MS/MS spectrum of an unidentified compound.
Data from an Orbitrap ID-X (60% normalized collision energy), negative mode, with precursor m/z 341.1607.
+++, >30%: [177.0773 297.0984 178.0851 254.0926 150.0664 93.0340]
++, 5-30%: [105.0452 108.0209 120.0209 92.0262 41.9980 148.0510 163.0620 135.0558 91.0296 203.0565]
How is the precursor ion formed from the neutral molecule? [M-H]-. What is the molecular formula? C18H22N4O3. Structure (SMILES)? CC(C)Oc1ccc(C(=O)Nc2nn(C)c3c2C(C)CC(=O)N3)cc1.
